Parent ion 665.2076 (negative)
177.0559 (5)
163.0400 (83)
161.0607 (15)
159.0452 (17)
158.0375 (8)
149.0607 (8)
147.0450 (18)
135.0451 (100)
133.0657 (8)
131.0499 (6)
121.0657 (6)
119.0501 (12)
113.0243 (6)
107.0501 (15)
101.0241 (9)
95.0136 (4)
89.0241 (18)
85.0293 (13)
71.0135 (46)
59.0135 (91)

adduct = [M+HCOO]-
formula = C30H36O14
fragments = 163.0400 C9H7O3-; 161.0607 C10H9O2-; 159.0452 C10H7O2-; 147.0450 C9H7O2-; 135.0451 C8H7O2-; 89.0241 C3H5O3-; 71.0135 C3H3O2-; 59.0135 C2H3O2-
class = Prenol lipids / Terpene glycosides
smiles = CC1=CC(=O)C2(OC3OC(C)C(O)C(OC(=O)C=Cc4ccccc4)C3O)C=COC(OC3OC(CO)C(O)C(O)C3O)C12
instrument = Orbitrap ID-X
collision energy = 60% (normalized)
